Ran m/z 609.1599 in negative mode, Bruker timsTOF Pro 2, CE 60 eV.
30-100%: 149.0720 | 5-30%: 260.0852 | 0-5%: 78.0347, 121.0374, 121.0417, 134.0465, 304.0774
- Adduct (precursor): [2M-H]-
- Formula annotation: C14H15N3O3S
- Write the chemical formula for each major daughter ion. 149.0720 C8H9N2O-
- SMILES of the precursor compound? CCN(CCc1nccs1)C(=O)c1ccc(C(=O)O)cn1
